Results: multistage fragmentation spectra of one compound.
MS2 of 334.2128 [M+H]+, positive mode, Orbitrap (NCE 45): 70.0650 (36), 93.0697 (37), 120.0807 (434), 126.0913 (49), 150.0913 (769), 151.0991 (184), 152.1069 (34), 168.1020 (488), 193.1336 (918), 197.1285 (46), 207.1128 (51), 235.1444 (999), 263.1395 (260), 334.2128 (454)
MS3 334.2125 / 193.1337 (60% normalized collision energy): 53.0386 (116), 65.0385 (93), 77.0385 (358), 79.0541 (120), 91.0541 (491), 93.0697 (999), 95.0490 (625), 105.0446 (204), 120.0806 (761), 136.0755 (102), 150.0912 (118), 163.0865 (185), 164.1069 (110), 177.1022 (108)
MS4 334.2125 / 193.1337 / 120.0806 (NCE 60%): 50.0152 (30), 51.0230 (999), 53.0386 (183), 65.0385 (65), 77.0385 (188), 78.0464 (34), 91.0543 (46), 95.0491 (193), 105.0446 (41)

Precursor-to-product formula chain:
C18H28N3O3+, minus C7H11NO2 gives C11H17N2O+, minus C3H7NO gives C8H10N+
1. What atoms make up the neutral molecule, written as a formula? C18H27N3O3
2. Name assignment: 4-[(4-methoxy-3,5-dimethylpyridin-2-yl)methyl]-2-(pyrrolidine-1-carbonyl)morpholine
3. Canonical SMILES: COc1c(C)cnc(CN2CCOC(C(=O)N3CCCC3)C2)c1C
